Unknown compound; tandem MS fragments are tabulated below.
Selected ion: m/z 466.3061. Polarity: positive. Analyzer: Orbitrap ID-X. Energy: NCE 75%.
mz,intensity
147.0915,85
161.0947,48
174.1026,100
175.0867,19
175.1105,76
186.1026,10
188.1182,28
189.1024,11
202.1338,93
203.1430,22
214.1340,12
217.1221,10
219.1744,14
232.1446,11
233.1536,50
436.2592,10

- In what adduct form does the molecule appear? [M+H]+
- Neutral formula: C28H39N3O3
- Class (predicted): Organooxygen compounds / Carbonyl compounds
- Enter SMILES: Cc1cc2nc(NCCCO)n(CC(=O)c3cc(C(C)(C)C)c(O)c(C(C)(C)C)c3)c2cc1C
